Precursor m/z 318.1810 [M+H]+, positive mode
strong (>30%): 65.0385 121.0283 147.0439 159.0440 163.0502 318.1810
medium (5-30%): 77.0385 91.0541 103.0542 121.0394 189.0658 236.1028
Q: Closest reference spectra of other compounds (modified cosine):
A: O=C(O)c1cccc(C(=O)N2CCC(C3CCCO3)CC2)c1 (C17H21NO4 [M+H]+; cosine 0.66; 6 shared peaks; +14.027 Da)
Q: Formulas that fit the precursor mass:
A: C17H23N3O3 (-0.7 ppm), C12H23F4N3O2 (+3.4 ppm), C12H26F3N3OS (-3.6 ppm); 14 CHNOPSFCl formulas within 5 ppm
Q: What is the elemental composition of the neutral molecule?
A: C17H23N3O3
Q: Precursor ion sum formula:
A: C17H24N3O3+
Q: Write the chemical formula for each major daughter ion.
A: 236.1028 C11H14N3O3+, 189.0658 C10H9N2O2+, 163.0502 C8H7N2O2+, 159.0440 C10H7O2+, 147.0439 C9H7O2+, 103.0542 C8H7+, 77.0385 C6H5+, 65.0385 C5H5+
Q: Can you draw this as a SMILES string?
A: OC(CNC1CCCCC1)COc1ccc(-c2nnco2)cc1
Q: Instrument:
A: Orbitrap ID-X, MSn scans merged into one pseudo-MS2
Q: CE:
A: stepped or merged NCE 20/30/40/60
